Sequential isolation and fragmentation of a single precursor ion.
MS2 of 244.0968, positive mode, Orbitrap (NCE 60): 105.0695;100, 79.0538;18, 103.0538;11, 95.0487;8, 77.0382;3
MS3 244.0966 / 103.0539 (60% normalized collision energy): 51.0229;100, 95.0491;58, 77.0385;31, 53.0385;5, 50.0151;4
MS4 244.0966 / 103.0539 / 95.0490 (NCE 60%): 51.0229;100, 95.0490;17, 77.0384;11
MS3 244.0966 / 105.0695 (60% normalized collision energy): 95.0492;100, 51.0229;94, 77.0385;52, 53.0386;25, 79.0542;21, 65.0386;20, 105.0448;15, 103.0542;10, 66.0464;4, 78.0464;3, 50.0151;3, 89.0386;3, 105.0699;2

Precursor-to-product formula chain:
C14H14NO3+, minus C6H7NO3 gives C8H7+
C14H14NO3+, minus C6H5NO3 gives C8H9+
ADDUCT	[M+H]+
FORMULA	C14H13NO3
SMILES	c1cc(C)cc(Cn2cccc(C(=O)O)c2=O)c1
